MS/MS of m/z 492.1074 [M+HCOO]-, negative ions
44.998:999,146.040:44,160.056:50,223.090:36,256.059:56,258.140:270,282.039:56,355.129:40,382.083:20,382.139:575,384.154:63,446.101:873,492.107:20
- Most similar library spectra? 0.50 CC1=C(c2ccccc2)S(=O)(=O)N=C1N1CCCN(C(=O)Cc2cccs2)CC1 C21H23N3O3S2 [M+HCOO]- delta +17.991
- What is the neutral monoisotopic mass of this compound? 447.1087
- Which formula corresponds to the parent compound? C21H22FN3O3S2
- Known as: 1-{4-[5-(4-FLUOROPHENYL)-4-METHYL-1,1-DIOXIDO-3-ISOTHIAZOLYL]-1,4-DIAZEPAN-1-YL}-2-(3-THIENYL)ETHANONE
- Identify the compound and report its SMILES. CC1=C(c2ccc(F)cc2)S(=O)(=O)N=C1N1CCCN(C(=O)Cc2ccsc2)CC1
- Which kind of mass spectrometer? Orbitrap ID-X
- Collision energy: NCE 15
